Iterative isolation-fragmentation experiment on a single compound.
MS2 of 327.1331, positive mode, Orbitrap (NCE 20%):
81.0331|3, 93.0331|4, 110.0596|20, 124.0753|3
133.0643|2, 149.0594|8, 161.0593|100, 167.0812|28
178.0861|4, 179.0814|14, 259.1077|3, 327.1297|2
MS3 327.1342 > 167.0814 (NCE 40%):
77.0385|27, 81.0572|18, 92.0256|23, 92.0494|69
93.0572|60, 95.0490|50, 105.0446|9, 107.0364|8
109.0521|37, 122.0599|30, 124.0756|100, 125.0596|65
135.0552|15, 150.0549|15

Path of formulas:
C18H19N2O4+ -(C10H8O2)-> C8H11N2O2+
ADDUCT: [M+H]+
FORMULA: C18H18N2O4
SMILES: COc1cccc(NC(=O)NCC(c2ccco2)c2ccco2)c1
NAME: 1-(2,2-di(furan-2-yl)ethyl)-3-(3-methoxyphenyl)urea
